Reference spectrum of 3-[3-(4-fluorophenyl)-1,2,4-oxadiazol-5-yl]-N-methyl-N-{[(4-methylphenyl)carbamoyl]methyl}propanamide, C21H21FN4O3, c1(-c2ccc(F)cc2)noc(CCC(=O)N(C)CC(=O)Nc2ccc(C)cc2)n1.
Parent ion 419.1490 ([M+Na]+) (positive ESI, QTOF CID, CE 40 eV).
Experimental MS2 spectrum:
98.060[100] C5H8NO+, 126.056[12], 154.050[74], 190.091[5], 255.105[7], 255.112[19], 261.123[43], 283.106[95]
